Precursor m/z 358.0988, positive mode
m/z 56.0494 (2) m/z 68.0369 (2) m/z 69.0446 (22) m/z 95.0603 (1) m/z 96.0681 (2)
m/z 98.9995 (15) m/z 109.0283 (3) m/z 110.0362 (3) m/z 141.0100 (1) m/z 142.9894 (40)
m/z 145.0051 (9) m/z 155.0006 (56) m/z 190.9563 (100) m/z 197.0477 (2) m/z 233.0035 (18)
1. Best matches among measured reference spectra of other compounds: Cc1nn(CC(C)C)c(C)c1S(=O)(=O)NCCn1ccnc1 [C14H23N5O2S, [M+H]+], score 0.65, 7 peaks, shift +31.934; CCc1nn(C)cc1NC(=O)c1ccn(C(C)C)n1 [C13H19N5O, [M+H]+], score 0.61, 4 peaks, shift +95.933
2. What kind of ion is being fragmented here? [M+H]+
3. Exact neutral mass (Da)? 357.0914
4. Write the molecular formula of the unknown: C15H20ClN3O3S
5. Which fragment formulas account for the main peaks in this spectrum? 233.0035 C9H10ClO3S+; 190.9563 C6H4ClO3S+; 98.9995 C5H4Cl+; 69.0446 C3H5N2+
6. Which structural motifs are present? sulfonamide; benzene ring; imidazole; aryl chloride
7. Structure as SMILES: c1cc(Cl)c(OCCC)cc1S(=O)(=O)NCCCn1ccnc1
8. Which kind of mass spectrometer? Orbitrap ID-X
9. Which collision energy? 60% (normalized)
